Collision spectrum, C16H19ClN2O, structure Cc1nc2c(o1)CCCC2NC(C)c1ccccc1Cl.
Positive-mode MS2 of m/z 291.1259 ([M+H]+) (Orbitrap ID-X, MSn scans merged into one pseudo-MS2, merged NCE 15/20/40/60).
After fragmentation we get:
41.0386: 6, 65.0385: 14, 67.0541: 37, 94.0651: 4, 95.0491: 15
103.0542: 3, 108.0807: 4, 136.0759: 100, 139.0309: 4
